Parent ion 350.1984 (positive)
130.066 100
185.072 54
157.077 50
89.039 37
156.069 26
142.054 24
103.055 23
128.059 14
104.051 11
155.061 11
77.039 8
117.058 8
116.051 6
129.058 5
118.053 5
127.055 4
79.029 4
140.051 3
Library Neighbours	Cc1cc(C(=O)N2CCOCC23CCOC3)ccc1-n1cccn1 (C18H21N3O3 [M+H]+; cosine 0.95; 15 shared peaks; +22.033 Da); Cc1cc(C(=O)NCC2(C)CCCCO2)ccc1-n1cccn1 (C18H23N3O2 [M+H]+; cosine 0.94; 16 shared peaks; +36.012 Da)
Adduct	[M+H]+
Candidate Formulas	C14H28ClF4N3 (+1.0 ppm), C20H23N5O (+2.5 ppm), C12H27F4N5S (-3.5 ppm), C16H29ClFN3O2 (-6.0 ppm), C15H23F4N5 (+6.2 ppm); 27 CHNOPSFCl formulas within 10 ppm
Formula	C20H23N5O
Precursor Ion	C20H24N5O+
Smiles	Cc1cc(C(=O)N2CCC(Cc3ncc[nH]3)CC2)ccc1-n1cccn1
Name	4-[(1H-imidazol-2-yl)methyl]-1-[3-methyl-4-(1H-pyrazol-1-yl)benzoyl]piperidine
Instrument	Bruker timsTOF Pro 2
Collision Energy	60 eV
Ccs	191.1
